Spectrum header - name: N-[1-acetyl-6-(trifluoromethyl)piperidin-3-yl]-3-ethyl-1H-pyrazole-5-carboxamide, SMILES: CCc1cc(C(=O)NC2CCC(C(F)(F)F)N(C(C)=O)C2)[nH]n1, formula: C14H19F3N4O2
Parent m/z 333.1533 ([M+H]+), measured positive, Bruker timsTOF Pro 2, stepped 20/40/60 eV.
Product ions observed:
152.069	100
291.144	98
123.056	96
333.154	42
140.082	8
132.063	7
194.079	5
124.038	4
98.022	3
85.046	3
122.072	3
273.133	2
115.036	2
274.117	2
170.079	2
CCS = 172.0
